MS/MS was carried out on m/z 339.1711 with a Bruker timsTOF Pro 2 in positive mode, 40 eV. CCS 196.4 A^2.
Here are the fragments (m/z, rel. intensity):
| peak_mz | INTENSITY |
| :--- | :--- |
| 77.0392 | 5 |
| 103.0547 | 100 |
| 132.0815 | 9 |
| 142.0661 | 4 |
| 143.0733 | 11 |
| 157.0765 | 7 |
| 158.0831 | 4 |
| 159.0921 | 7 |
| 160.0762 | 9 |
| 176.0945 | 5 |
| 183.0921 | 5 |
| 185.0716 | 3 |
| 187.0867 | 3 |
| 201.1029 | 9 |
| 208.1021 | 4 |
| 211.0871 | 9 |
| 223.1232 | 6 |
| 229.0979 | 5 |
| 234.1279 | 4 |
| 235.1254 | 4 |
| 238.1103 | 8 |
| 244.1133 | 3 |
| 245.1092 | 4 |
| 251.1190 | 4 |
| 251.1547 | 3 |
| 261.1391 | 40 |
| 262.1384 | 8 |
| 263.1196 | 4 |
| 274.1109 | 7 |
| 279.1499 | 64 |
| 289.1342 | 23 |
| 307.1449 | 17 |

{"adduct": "[M+H]+", "neutral_mass": "338.1630", "fragments": "279.1499 C18H19N2O+, 261.1391 C18H17N2+, 103.0547 C8H7+", "formula": "C20H22N2O3", "rdbe": "11", "smiles": "COC(C)(C(=O)Nc1ccc2c(c1)CCCC(=O)N2)c1ccccc1", "name": "2-methoxy-N-(2-oxo-2,3,4,5-tetrahydro-1H-1-benzazepin-7-yl)-2-phenylpropanamide"}
